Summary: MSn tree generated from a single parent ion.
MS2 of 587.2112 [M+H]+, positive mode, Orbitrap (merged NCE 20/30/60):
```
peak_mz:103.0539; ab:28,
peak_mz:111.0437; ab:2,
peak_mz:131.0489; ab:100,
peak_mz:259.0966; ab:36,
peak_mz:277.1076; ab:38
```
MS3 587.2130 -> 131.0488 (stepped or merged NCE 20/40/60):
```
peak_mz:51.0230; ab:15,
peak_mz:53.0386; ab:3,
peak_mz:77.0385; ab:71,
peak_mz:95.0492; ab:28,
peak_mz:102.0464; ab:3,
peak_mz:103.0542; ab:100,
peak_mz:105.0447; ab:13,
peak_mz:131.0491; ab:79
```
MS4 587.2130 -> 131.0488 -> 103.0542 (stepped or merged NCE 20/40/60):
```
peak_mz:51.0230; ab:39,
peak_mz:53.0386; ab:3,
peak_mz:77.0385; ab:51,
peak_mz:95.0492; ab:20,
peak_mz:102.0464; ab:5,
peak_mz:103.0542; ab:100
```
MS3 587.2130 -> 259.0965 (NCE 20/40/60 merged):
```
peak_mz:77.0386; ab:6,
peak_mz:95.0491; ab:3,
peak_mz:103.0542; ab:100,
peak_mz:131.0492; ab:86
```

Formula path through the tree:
C30H35O12+ -(C21H28O11)-> C9H7O+ -(CO)-> C8H7+
C30H35O12+ -(C15H20O8)-> C15H15O4+
{"formula": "C30H34O12", "smiles": "CC1OC(OCC2OC(OC(=O)C=Cc3ccccc3)C(O)C(O)C2O)C(OC(=O)C=Cc2ccccc2)C(O)C1O"}
